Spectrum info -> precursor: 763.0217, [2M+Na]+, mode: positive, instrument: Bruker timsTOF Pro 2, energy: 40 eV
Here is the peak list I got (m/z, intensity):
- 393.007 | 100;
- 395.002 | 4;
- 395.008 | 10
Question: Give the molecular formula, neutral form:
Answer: C14H9F3N4OS2
Question: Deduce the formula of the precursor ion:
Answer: C28H18F6N8NaO2S4+
